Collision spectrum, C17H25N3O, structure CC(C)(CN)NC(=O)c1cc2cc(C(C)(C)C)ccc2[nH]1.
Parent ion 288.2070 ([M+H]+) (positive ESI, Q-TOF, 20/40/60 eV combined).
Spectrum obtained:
288.208:25[C17H26N3O+] 271.181:99[C17H23N2O+] 200.108:100[C13H14NO+] 199.124:4[C13H15N2+] 172.113:4[C12H14N+] 157.089:53[C11H11N+] 156.082:3[C11H10N+] 145.102:3 144.045:2[C9H6NO+] 142.066:4 129.071:3 118.066:6[C8H8N+] 117.058:3[C8H7N+] 115.055:3 72.082:6[C4H10N+]
Collision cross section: 184.7
